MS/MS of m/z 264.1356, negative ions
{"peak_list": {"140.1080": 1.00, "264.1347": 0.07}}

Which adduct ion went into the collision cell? [M-H]-
Identify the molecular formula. C13H19N3O3
Interpreted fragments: 140.1080 C8H14NO-
Identify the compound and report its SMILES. CC1CCCC(C(=O)Nc2ccn(CC(=O)O)n2)C1
Instrument: Bruker timsTOF Pro 2
Energy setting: stepped 20/40/60 eV
Collision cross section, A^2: 170.1
